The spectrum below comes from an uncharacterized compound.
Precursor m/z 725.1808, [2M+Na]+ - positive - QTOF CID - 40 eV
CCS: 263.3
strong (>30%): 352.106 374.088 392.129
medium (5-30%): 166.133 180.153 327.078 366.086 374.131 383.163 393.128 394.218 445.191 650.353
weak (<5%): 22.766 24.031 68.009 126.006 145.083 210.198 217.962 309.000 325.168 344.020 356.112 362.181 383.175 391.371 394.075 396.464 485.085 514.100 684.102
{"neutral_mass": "351.0963", "precursor_ion": "C34H42N2NaO6S4+", "formula": "C17H21NO3S2", "rdbe": "8", "groups": "sulfonamide, benzene ring, piperidine, thiophene", "smiles": "Cc1ccc(OC2CCN(S(=O)(=O)c3ccsc3)CC2)cc1C"}
